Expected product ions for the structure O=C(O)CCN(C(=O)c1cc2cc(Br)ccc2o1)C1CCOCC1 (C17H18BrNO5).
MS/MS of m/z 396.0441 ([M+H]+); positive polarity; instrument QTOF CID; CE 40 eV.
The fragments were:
(293.9759,27) [C12H9BrNO3+] (251.9661,154) [C10H7BrNO2+] (239.9662,121) [C9H7BrNO2+] (222.9393,1000) [C9H4BrO2+] (85.0653,33) [C5H9O+] (83.0496,53) [C5H7O+]
